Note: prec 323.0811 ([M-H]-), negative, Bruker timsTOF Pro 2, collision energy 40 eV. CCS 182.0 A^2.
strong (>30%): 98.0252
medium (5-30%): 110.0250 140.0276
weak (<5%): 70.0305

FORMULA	C15H17ClN2O4
SMILES	Clc1ccc(C)c(N2CC(C(=O)NCCC(=O)O)CC2=O)c1
NAME	3-{[1-(5-chloro-2-methylphenyl)-5-oxopyrrolidin-3-yl]formamido}propanoic acid
